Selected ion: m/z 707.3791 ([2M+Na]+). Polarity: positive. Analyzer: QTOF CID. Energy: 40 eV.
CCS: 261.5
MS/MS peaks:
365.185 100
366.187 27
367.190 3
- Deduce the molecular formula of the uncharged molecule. C20H26N2O3
- Assign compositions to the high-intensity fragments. 365.185 C20H26N2NaO3+
- Total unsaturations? 9
